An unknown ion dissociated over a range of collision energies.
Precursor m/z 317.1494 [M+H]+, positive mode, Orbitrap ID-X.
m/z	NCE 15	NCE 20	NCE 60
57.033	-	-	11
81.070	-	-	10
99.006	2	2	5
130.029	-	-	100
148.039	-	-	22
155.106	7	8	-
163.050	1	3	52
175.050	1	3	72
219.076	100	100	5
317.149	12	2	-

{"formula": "C17H20N2O4", "smiles": "O=c1[nH]n(CC2COC3(CCCCC3)O2)c(=O)c2ccccc12"}
